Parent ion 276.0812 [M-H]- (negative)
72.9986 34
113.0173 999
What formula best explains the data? C13H15N3O2S
Precursor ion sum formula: C13H14N3O2S-
Major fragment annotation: 113.0173 C4H5N2S-
Compound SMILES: Cc1nnc(CN(C)C(C(=O)O)c2ccccc2)s1
Instrument: Orbitrap ID-X
Collision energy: NCE 20%
